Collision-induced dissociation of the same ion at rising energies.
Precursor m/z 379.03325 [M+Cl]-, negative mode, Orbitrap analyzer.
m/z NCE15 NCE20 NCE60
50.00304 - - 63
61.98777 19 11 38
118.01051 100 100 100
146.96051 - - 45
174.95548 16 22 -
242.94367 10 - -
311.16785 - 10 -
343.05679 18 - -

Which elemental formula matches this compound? C14H14F2N2O4S. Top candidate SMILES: O=S(=O)(NCc1cc(C(F)F)on1)c1ccc2c(c1)CCCO2.
